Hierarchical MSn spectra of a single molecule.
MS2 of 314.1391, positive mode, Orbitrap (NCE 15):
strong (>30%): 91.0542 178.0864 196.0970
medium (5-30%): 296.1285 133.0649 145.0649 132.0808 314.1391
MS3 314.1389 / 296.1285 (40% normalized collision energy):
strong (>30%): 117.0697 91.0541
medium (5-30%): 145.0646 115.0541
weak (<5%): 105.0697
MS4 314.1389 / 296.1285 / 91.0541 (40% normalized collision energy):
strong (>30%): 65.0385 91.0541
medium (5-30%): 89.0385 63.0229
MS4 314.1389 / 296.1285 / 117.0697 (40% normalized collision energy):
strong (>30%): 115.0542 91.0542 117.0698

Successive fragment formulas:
C18H20NO4+, minus H2O gives C18H18NO3+, minus C11H11NO3 gives C7H7+
C18H20NO4+, minus H2O gives C18H18NO3+, minus C9H9NO3 gives C9H9+
Which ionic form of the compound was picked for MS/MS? [M+H]+. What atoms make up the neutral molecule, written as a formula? C18H19NO4. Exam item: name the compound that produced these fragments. CPA inhibitor. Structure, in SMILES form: O=C(O)C(Cc1ccccc1)CN(O)C(=O)Cc1ccccc1.
